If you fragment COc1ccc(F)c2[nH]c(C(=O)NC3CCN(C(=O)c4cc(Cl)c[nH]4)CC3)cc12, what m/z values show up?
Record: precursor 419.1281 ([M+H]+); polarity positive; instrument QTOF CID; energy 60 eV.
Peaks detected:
over 30%: 137.041 164.051 192.046 | 5 to 30%: 84.081 107.030 127.991
CCS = 201.7
